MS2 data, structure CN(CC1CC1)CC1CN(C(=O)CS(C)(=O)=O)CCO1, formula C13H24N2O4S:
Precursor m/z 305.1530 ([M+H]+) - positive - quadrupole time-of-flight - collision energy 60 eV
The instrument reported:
Large at m/z 70.0660 82.0652 85.0533 98.0612 98.0970 100.0763.
Medium at m/z 86.0615 164.0388.
Collision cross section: 163.3
